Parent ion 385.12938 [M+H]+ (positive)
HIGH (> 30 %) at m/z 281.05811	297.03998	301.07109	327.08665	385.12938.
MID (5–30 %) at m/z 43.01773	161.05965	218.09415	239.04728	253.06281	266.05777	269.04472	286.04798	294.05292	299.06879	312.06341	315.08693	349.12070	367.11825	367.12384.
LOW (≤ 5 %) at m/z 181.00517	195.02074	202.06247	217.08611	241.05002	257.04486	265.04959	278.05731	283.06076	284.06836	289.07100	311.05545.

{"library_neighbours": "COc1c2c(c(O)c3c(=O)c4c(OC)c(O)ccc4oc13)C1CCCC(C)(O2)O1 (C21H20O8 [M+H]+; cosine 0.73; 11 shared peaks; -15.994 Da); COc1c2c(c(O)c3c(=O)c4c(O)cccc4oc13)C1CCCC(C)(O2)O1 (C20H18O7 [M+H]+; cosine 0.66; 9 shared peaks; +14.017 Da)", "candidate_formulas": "C14H26ClN2O6P (+1.0 ppm), C15H21F4N2O3P (-1.3 ppm), C21H20O7 (+3.1 ppm); 69 CHNOPSFCl formulas within 5 ppm", "formula": "C21H20O7", "fragments": "327.08665 C18H15O6+; 315.08693 C17H15O6+; 312.06341 C17H12O6+; 301.07109 C16H13O6+; 297.03998 C16H9O6+; 294.05292 C17H10O5+; 286.04798 C15H10O6+; 269.04472 C15H9O5+", "class": "Benzopyrans / 1-benzopyrans", "smiles": "COc1c2c(c(O)c3c(=O)c4c(OC)cccc4oc13)C1CCCC(C)(O2)O1", "instrument": "Orbitrap ID-X", "collision_energy": "merged NCE 20/30/60"}
